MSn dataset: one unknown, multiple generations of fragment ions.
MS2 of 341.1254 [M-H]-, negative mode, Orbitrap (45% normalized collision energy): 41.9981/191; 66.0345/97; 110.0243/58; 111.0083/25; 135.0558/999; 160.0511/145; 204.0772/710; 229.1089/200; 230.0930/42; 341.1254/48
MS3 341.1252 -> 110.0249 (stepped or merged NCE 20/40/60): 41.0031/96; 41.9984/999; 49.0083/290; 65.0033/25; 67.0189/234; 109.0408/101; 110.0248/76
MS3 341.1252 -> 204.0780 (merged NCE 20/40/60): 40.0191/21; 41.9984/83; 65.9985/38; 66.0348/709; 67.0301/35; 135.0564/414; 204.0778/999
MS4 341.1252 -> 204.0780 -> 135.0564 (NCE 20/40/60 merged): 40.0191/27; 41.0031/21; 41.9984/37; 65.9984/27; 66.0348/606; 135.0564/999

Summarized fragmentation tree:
C17H17N4O4- -(C12H13N3O2)-> C5H4NO2-
C17H17N4O4- -(C7H7NO2)-> C10H10N3O2- -(C3H3NO)-> C7H7N2O-
formula	C17H18N4O4
smiles	O=C(c1ccoc1)N1CCN(C(=O)c2cc(=O)[nH]c(C3CC3)n2)CC1
